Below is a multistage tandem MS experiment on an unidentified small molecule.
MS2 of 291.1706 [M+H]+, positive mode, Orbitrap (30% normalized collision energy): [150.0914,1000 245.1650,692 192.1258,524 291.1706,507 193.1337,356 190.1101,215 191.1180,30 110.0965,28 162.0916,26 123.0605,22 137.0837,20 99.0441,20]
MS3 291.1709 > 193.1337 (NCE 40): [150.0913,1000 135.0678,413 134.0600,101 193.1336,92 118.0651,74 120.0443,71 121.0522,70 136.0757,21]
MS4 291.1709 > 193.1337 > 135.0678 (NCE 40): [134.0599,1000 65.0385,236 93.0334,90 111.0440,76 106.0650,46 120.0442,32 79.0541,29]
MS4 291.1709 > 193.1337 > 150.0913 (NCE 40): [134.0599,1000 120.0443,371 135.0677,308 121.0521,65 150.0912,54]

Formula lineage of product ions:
C16H23N2O3+ -(C5H6O2)-> C11H17N2O+ -(C3H8N)-> C8H9NO+
C16H23N2O3+ -(C5H6O2)-> C11H17N2O+ -(C2H5N)-> C9H12NO+
Formula: C16H22N2O3
Smiles: C1CN(c2ccccc2OC)CCN1C(C(=O)O)C1CC1
